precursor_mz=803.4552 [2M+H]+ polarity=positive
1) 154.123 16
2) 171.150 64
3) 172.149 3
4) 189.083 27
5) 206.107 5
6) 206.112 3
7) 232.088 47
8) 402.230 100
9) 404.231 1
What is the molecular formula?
C21H28FN5O2
Index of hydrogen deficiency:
10
SMILES:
C(NC(=O)NCCCN1CCCCCC1=O)(c1cccc(F)c1)c1nccn1C
Compound:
3-[(3-fluorophenyl)(1-methyl-1H-imidazol-2-yl)methyl]-1-[3-(2-oxoazepan-1-yl)propyl]urea
Instrument:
Bruker timsTOF Pro 2
Which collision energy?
stepped 20/40/60 eV
Collision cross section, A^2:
275.8
